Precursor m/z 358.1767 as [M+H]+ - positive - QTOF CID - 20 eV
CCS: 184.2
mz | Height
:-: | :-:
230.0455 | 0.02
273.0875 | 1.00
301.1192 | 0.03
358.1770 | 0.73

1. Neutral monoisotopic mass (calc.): 357.1689
2. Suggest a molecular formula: C19H23N3O4
3. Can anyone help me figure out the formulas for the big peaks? 301.1192 C16H17N2O4+, 273.0875 C14H13N2O4+
4. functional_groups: amide, tertiary amine, benzene ring
5. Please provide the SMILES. CCN(CCNC(=O)c1ncoc1-c1ccc2c(c1)OCCO2)C1CC1
6. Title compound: N-{2-[cyclopropyl(ethyl)amino]ethyl}-5-(2,3-dihydro-1,4-benzodioxin-6-yl)-1,3-oxazole-4-carboxamide
